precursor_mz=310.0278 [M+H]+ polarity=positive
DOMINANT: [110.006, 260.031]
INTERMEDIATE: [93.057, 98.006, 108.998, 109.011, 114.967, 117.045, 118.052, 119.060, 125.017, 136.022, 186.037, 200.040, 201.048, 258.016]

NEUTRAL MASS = 309.0206
FORMULA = C13H9F2N3S2
SMILES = FC(F)Sc1nnc(-c2cccs2)n1-c1ccccc1
INSTRUMENT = Orbitrap ID-X
COLLISION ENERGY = NCE 60
